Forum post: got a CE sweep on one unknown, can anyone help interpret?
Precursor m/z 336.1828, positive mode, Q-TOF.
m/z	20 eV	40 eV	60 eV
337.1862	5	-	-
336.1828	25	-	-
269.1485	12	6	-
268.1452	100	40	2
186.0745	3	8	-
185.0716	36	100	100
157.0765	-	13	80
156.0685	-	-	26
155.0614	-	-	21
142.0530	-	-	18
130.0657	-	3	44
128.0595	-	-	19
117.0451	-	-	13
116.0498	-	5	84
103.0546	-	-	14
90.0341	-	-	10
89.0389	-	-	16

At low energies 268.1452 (C16H18N3O+) dominates the spectrum; 185.0716 (C11H9N2O+) does so at high energies.
- Which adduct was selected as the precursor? [M+H]+
- Main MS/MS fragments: 268.1452 C16H18N3O+, 185.0716 C11H9N2O+, 157.0765 C10H9N2+, 156.0685 C10H8N2+, 155.0614 C10H7N2+, 142.0530 C9H6N2+, 130.0657 C9H8N+, 117.0451 C7H5N2+
- Formula: C19H21N5O
- 2D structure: Cc1ccnn1-c1ccc(C(=O)N2CCCC2Cn2cccn2)cc1
- Name: 5-methyl-1-(4-{2-[(1H-pyrazol-1-yl)methyl]pyrrolidine-1-carbonyl}phenyl)-1H-pyrazole
